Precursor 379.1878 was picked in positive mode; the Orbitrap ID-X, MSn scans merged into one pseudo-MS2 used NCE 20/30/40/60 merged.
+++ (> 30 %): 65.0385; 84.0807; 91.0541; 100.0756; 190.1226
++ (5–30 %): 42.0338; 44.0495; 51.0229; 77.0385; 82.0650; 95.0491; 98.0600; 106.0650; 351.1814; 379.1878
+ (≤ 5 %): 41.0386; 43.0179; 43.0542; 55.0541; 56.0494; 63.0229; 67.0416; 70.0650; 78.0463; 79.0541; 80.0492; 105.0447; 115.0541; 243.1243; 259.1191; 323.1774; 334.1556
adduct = [M+H]+
formula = C20H22N6O2
smiles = c1(-c2cccc(NC(=O)CN3CCC(OCc4ccccc4)C3)c2)nn[nH]n1
